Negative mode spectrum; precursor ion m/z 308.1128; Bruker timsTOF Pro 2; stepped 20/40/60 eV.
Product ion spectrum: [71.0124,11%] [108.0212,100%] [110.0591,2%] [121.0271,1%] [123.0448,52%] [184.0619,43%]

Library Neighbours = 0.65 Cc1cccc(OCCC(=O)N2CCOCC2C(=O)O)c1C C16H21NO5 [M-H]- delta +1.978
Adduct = [M-H]-
Formula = C15H19NO6
Precursor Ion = C15H18NO6-
Smiles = COc1ccccc1OCCC(=O)N1CCOCC1C(=O)O
